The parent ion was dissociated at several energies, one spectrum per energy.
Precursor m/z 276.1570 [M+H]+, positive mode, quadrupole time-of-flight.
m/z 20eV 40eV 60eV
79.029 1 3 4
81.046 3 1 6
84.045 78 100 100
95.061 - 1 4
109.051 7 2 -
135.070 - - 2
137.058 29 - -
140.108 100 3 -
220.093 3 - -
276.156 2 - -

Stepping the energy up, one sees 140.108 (C8H14NO+) lose its lead to 84.045 (C4H6NO+).
{"formula": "C12H17N7O", "smiles": "CC(C)(C)N1CC(Nc2ccc3nnnn3n2)CC1=O"}
